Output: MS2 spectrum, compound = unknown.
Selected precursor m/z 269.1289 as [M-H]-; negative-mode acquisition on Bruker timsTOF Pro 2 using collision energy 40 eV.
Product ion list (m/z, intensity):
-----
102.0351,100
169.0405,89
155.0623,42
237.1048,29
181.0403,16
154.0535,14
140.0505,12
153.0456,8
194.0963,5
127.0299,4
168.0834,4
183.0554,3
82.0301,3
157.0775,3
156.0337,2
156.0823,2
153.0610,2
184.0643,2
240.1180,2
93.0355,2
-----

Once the [M-H]- adduct is accounted for, M = 269.1289 + 1.0073 = 270.1362 Da.
We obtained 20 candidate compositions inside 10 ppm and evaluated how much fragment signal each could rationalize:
C8H22N4O4S 0.0 ppm, 67%
C16H18N2O2 -2.4 ppm, 99%
C9H15FN8O +3.3 ppm, 90%
C12H14N8 +7.5 ppm, 87%
The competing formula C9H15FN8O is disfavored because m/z 237.1048, explained by C16H18N2O2 as C15H13N2O-, is not a subformula ion of it.
Best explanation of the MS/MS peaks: C16H18N2O2 (-2.4 ppm, RDBE 9).
Annotated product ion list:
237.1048 C15H13N2O-, loss of CH4O
169.0405 C10H5N2O-, loss of C6H12O
155.0623 C10H7N2-, loss of C6H10O2
154.0535 C10H6N2-, loss of C6H11O2
153.0456 C10H5N2-, loss of C6H12O2
140.0505 C10H6N-, loss of C6H11NO2
102.0351 C7H4N-, loss of C9H13NO2
Identified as N-[1-(3-cyanophenyl)cyclopropyl]-3-(oxetan-2-yl)propanamide (C16H18N2O2); SMILES: O=C(CCC1CCO1)NC1(c2cccc(C#N)c2)CC1
Can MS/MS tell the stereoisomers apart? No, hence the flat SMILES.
